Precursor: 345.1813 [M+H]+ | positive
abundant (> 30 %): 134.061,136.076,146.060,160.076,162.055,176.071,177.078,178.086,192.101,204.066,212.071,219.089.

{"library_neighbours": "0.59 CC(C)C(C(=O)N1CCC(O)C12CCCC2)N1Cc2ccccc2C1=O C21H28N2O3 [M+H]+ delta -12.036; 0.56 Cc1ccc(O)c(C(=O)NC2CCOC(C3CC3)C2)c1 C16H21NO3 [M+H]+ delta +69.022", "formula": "C19H24N2O4", "fragments": "204.066 C11H10NO3+, 178.086 C10H12NO2+, 177.078 C10H11NO2+, 176.071 C10H10NO2+, 162.055 C9H8NO2+, 160.076 C10H10NO+, 136.076 C8H10NO+, 134.061 C8H8NO+", "smiles": "COc1cc2c(c(OC)c1)N(C(=O)c1oc(C(C)C)nc1C)CCC2", "instrument": "Bruker timsTOF Pro 2", "collision_energy": "60 eV", "ccs": "180.0"}
